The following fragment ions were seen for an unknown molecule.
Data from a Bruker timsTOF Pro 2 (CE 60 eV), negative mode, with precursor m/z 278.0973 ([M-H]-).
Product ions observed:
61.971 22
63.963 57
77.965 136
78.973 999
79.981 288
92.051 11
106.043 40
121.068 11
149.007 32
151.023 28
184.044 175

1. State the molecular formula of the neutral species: C13H17N3O2S
2. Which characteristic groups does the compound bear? sulfonamide; benzene ring; pyrazole
3. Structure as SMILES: CCc1ccccc1S(=O)(=O)NC(C)c1cc[nH]n1
